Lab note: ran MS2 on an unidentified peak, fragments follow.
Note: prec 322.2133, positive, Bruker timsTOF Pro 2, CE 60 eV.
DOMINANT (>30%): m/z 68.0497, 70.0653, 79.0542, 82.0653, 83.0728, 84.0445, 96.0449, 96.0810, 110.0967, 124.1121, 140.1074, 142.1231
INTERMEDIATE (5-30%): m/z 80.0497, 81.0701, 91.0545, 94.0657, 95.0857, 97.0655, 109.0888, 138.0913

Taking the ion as [M+H]+, the neutral mass is 322.2133 - 1.0073 = 321.2060 Da.
Searched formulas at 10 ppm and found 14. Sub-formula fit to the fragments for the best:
C10H27N9OS +0.3 ppm, 96%
C17H27N3O3 +2.4 ppm, 98%
C11H28N7O2P +5.6 ppm, 96%
C10H24FN9O2 +7.2 ppm, 96%
C12H25F2N7O -8.8 ppm, 96%
The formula C17H27N3O3 best accounts for the observed fragments, at +2.4 ppm and RDBE 6.
With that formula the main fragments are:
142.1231 C8H16NO+, loss of C9H12N2O2
124.1121 C8H14N+, loss of C9H14N2O3
110.0967 C7H12N+, loss of C10H16N2O3
96.0810 C6H10N+, loss of C11H18N2O3
96.0449 C5H6NO+, loss of C12H22N2O2
84.0445 C4H6NO+, loss of C13H22N2O2
70.0653 C4H8N+, loss of C13H20N2O3; pyrrolinium (proline/pyrrolidine immonium)
Product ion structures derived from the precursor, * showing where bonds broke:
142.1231 *N1CCCC1C1CCCO1
84.0445 *C1CC(=O)N(*)C1
Identified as N-[1-(2-methylcyclopropyl)-5-oxopyrrolidin-3-yl]-2-(oxolan-2-yl)pyrrolidine-1-carboxamide (C17H27N3O3); SMILES: CC1CC1N1CC(NC(=O)N2CCCC2C2CCCO2)CC1=O
